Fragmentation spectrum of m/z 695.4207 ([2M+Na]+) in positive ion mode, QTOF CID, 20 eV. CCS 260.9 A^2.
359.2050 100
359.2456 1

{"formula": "C17H28N4O3", "fragments": "359.2050 C17H28N4NaO3+", "rdbe": "6"}
